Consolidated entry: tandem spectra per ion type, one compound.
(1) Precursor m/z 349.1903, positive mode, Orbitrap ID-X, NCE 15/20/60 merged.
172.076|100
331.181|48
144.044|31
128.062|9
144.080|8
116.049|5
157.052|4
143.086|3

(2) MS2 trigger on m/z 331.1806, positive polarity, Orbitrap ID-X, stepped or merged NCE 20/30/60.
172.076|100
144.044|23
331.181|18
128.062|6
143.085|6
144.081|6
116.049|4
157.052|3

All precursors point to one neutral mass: 348.1830 from 349.1903 as [M+H]+; 348.1839 from 331.1806 as [M+H-H2O]+.
{"formula": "C22H24N2O2", "fragments": "from the [M+H]+ precursor, 331.181 C22H23N2O+; 172.076 C11H10NO+; 144.080 C10H10N+; 144.044 C9H6NO+; 128.062 C10H8+", "smiles": "CCn1cc(C(=O)NCC2(C(O)c3ccccc3)CC2)c2ccccc21"}
